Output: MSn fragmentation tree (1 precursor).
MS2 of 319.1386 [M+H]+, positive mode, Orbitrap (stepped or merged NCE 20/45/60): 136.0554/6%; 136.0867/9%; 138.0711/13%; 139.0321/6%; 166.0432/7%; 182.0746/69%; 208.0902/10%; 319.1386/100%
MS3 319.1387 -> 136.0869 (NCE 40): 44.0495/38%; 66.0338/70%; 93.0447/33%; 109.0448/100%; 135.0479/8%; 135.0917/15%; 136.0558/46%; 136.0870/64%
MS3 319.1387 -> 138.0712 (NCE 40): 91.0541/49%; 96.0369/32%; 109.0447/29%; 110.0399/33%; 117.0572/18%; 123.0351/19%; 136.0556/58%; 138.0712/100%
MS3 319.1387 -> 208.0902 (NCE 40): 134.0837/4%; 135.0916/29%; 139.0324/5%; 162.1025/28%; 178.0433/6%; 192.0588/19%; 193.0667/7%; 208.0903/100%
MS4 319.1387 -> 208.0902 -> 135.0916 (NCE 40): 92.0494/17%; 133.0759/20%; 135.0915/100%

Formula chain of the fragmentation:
C16H20FN4S+ -(C9H10FNS)-> C7H10N3+
C16H20FN4S+ -(C8H11N3S)-> C8H9FN+
C16H20FN4S+ -(C6H6FN)-> C10H14N3S+
Formula	C16H19FN4S
Smiles	CSc1ncc(C)c(N2CCN(c3ccc(F)cc3)CC2)n1
